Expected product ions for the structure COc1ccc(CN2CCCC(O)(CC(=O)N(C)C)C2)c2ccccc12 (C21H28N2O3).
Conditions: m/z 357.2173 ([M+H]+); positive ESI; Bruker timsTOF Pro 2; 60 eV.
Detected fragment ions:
small peaks (up to 5%) | 115.0549 [C9H7+] / 141.0707 [C11H9+] / 143.0861 [C11H11+]
mid-size peaks (5 to 30%) | 127.0552 [C10H7+] / 156.0578 [C11H8O+]
big peaks (over 30%) | 128.0626 [C10H8+] / 171.0809 [C12H11O+]
Ion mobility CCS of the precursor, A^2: 187.3
